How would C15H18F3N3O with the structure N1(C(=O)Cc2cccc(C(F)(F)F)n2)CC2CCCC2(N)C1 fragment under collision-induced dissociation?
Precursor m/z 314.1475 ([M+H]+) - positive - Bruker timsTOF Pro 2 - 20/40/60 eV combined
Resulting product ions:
# tall (> 30 %)
160.0376, 188.0325, 314.1481
# medium (5–30 %)
110.0406, 110.0970, 127.1238, 140.0314, 297.1234
# short (≤ 5 %)
77.0390, 81.0701, 91.0546, 93.0703, 133.0266, 168.0262, 296.1380
CCS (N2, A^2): 164.8
